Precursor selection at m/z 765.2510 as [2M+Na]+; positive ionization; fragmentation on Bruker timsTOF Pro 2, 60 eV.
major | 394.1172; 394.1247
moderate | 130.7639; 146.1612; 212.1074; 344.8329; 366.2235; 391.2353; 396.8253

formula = C19H21N3O3S
smiles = COc1ccc2c(c1)C1(CC1)CN(C(=O)Nc1nc3c(s1)COCC3)C2
